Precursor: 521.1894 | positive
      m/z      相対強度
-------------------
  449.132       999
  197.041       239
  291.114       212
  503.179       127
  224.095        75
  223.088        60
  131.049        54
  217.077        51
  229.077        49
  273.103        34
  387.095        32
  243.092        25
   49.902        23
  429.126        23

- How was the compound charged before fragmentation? [M+H]+
- Exact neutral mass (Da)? 520.1821
- Candidate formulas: C26H27F3N2O6 (0.0 ppm), C25H30F5O4P (+3.7 ppm), C19H32F4N4O4S2 (+3.9 ppm), C18H34ClF5N2O5S (+4.6 ppm); 219 CHNOPSFCl formulas within 5 ppm
- MolecularFormula: C26H27F3N2O6
- Fragmentation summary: 503.179 C26H26F3N2O5+; 449.132 C22H20F3N2O5+; 291.114 C15H16FN2O3+; 224.095 C11H13FN2O2+; 223.088 C11H12FN2O2+; 217.077 C12H10FN2O+; 197.041 C10H7F2O2+; 131.049 C9H7O+
- What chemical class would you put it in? N-alkylindoles
- Proposed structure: CC(C)(CO)c1cc2cc(NC(=O)C3(c4ccc5c(c4)OC(F)(F)O5)CC3)c(F)cc2n1CC(O)CO
- Compound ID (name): Tezacaftor
- Instrument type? Orbitrap ID-X
- Collision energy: 30% (normalized)
